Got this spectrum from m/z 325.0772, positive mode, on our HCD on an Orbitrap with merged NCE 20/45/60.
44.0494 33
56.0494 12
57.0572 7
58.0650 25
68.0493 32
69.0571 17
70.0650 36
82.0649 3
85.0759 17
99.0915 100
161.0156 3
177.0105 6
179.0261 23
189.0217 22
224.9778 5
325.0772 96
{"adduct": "[M+H]+", "neutral_mass": "324.0699", "formula": "C15H17ClN2O2S", "groups": "secondary amine; sulfonamide; benzene ring; aryl chloride", "name": "ML-9 free base", "smiles": "C1CNCCN(S(=O)(=O)c2cccc3c(Cl)cccc23)C1"}
